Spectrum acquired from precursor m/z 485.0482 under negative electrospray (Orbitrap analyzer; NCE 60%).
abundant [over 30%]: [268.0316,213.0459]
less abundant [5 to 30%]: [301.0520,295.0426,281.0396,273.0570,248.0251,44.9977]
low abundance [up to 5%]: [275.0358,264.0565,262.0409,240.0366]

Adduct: [M+HCOO]-
Neutral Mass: 440.0499
Formula: C18H12ClF3N4O4
Fragments: 44.9977 CHO2-
Class: Quinolines and derivatives / Quinoline carboxylic acids
Smiles: Nc1nc(-n2cc(C(=O)O)c(=O)c3cc(F)c(N4CC(O)C4)c(Cl)c32)c(F)cc1F
Name: Delafloxacin
